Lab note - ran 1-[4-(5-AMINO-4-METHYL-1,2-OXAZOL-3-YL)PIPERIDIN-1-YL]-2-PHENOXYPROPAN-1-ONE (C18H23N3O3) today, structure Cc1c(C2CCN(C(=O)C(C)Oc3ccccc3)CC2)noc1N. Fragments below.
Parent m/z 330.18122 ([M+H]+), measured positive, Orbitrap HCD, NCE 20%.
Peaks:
84.08050 (161) <C5H10N+>
121.06466 (269) <C8H9O+>
164.09467 (55) <C9H12N2O+>
165.10240 (531) <C9H13N2O+>
182.12909 (999) <C9H16N3O+>
193.09746 (73) <C10H13N2O2+>
208.14499 (55) <C11H18N3O+>
330.18253 (395) <C18H24N3O3+>
